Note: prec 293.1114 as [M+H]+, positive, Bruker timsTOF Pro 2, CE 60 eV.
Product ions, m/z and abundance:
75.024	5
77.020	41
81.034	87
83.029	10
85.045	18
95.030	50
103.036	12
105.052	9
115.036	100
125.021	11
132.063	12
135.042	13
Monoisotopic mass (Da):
292.1035
What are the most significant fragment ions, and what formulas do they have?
135.042 C6H6F3+; 132.063 C6H8F2N+; 115.036 C3H6F3O+; 95.030 C3H5F2O+; 77.020 C3H3F2+
Annotate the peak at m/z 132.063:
C6H8F2N+
Provide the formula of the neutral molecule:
C12H15F3N2O3
What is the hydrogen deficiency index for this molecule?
5
Functional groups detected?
alcohol, urea, piperidine, furan, trifluoromethyl
Canonical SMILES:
O=C(NCc1ccco1)N1CCC(O)(C(F)(F)F)CC1
